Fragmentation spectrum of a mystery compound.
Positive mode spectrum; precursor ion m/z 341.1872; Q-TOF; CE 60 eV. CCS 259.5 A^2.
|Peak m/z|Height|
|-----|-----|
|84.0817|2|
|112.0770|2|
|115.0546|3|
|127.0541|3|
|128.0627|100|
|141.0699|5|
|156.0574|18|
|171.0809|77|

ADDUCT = [M+H]+
NEUTRAL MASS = 340.1787
FRAGMENTS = 171.0809 C12H11O+, 156.0574 C11H8O+, 141.0699 C11H9+, 128.0627 C10H8+
DIAGNOSTIC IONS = 84.0817 = tetrahydropyridinium (piperidine type)
FORMULA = C20H24N2O3
SMILES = COc1ccc2cc(CNC(=O)C3CCCN(C(C)=O)C3)ccc2c1
NAME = 1-acetyl-N-[(6-methoxynaphthalen-2-yl)methyl]piperidine-3-carboxamide
